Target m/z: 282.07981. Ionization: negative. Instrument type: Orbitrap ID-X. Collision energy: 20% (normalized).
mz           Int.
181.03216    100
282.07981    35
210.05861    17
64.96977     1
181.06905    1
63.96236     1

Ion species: [M-H]-. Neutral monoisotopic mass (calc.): 283.0878. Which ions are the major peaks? 210.05861 C10H12NO2S-, 181.03216 C9H9O2S-. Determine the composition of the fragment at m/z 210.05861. C10H12NO2S-. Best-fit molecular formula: C13H17NO4S. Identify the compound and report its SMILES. c1c(S(=O)(=O)N(C)C(C)C(=O)O)ccc2c1CCC2.
